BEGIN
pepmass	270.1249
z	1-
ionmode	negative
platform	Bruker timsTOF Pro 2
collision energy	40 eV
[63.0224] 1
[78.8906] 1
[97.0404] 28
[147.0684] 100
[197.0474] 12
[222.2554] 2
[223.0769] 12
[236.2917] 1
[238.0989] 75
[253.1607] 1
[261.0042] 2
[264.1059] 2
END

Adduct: [M-H]-
Neutral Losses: CH4O (methanol) to 238.0989
Formula: C15H17N3O2
Smiles: COc1ccc2c(c1NC(=O)c1cc(C)n[nH]1)CCC2
Name: N-(5-methoxy-2,3-dihydro-1H-inden-4-yl)-3-methyl-1H-pyrazole-5-carboxamide
